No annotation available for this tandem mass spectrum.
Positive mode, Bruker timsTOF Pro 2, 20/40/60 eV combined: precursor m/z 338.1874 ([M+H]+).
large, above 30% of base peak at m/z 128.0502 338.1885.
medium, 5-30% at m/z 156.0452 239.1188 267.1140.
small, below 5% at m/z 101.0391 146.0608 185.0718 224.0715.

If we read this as [M+H]+, the neutral should be 338.1874 - 1.0073 = 337.1801 Da.
Candidates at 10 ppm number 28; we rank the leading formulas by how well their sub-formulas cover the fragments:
C20H23N3O2 +3.3 ppm, 100%
C13H20FN9O +7.8 ppm, 92%
C15H24ClN7 +5.8 ppm, 77%
C17H24FN3O3 -0.1 ppm, 71%
C18H28NO3P -1.7 ppm, 71%
Chosen: C20H23N3O2. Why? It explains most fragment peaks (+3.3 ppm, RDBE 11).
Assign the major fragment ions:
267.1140 C16H15N2O2+, loss of pyrrolidine (C4H9N)
239.1188 C15H15N2O+, loss of C5H9NO
185.0718 C11H9N2O+, loss of C9H15NO
156.0452 C10H6NO+, loss of C10H18N2O
128.0502 C9H6N+, loss of C11H18N2O2
Bond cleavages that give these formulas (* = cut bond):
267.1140 *C(=O)C1CCN(C(=O)c2nccc3ccccc23)CC1
239.1188 *C1CCN(C(=O)c2nccc3ccccc23)CC1
156.0452 *C(=O)c1nccc2ccccc12
128.0502 *c1nccc2ccccc12
ID: O=C(c1nccc2ccccc12)N1CCC(C(=O)N2CCCC2)CC1  FORMULA: C20H23N3O2
